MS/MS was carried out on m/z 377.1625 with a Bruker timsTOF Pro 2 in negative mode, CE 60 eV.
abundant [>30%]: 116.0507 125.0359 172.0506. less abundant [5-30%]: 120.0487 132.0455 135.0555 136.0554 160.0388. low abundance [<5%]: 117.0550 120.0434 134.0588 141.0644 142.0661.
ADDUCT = [M-H]-
PRECURSOR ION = C21H21N4O3-
FORMULA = C21H22N4O3
RDBE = 13
GROUPS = amide; benzene ring
SMILES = CC(C)C(NC(=O)CNC(=O)c1ccccc1)c1nc(-c2ccccc2)no1
